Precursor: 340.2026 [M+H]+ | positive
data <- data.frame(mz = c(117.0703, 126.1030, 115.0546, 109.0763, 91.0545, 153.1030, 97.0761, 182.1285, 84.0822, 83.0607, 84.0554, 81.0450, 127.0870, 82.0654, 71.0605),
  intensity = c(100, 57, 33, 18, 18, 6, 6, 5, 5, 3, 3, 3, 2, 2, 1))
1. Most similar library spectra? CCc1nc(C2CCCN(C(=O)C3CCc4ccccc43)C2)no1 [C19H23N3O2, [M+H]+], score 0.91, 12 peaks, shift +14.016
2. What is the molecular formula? C20H25N3O2
3. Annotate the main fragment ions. 126.1030 C6H12N3+, 117.0703 C9H9+, 115.0546 C9H7+
4. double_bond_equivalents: 10
5. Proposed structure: c12ccccc1CCC2CC(=O)N1CCCC(c2noc(CC)n2)C1
6. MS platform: Bruker timsTOF Pro 2
7. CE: 60 eV
8. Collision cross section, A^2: 177.4
